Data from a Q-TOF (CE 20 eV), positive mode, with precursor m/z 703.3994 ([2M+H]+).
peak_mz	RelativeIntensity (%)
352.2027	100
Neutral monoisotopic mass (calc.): 351.1947. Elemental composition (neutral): C21H25N3O2.
